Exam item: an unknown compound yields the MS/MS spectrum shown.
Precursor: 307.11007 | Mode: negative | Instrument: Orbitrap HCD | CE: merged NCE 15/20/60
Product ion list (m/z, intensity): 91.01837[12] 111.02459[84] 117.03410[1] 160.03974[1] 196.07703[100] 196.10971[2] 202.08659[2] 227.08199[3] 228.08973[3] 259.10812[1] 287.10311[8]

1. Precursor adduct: [M-H]-
2. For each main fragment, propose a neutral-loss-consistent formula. 287.10311 C15H15N2O4-, 196.07703 C13H10NO-, 91.01837 C6H3O-
3. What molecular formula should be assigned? C15H17FN2O4
4. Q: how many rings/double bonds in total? 8
5. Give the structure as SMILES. CCCN(C(=O)c1c(O)cccc1F)C1CC(=O)N(C)C1=O
6. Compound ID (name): 2-fluoro-6-hydroxy-N-(1-methyl-2,5-dioxopyrrolidin-3-yl)-N-propylbenzamide
